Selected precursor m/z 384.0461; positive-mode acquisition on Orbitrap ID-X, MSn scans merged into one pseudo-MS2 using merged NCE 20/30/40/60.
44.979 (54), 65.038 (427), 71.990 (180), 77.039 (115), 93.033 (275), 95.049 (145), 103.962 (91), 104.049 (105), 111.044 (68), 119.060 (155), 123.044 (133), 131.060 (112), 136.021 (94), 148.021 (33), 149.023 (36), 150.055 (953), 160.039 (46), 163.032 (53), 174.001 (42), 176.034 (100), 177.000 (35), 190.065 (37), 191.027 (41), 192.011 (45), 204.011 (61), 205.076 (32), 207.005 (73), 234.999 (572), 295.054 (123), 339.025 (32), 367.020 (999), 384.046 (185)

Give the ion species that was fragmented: [M+H]+. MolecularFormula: C18H13N3O3S2. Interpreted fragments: 367.020 C18H11N2O3S2+; 234.999 C10H7N2OS2+; 150.055 C8H8NO2+. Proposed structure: O=C1NC(c2ccc3c(c2)OCO3)Nc2c1sc(=S)n2-c1ccccc1. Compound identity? 5-(1,3-benzodioxol-5-yl)-3-phenyl-2-thioxo-2,3,5,6-tetrahydro[1,3]thiazolo[4,5-d]pyrimidin-7(4H)-one.
